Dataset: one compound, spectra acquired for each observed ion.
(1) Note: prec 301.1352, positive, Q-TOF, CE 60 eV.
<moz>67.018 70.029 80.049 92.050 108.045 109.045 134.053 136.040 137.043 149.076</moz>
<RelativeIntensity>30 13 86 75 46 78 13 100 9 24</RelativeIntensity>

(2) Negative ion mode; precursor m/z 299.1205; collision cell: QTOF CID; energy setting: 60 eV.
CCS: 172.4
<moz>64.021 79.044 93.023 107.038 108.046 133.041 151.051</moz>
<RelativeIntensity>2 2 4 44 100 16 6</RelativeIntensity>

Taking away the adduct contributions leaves 300.1279 from 301.1352 as [M+H]+; 300.1278 from 299.1205 as [M-H]-.
FORMULA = C17H17FN2O2
FRAGMENTS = from the [M-H]- precursor, 151.051 C7H7N2O2-, 133.041 C7H5N2O-, 108.046 C6H6NO-, 107.038 C6H5NO-
SMILES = C(=O)(c1c[nH]c(C)cc1=O)N1Cc2cc(F)ccc2CC1C
